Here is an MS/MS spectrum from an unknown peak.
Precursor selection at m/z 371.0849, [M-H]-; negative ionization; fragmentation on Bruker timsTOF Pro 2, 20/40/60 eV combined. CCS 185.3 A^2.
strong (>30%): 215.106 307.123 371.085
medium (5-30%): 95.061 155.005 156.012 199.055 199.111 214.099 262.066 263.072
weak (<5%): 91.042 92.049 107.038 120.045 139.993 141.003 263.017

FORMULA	C14H20N4O4S2
SMILES	Cc1nn(C)cc1CNS(=O)(=O)c1ccc(S(=O)(=O)N(C)C)cc1
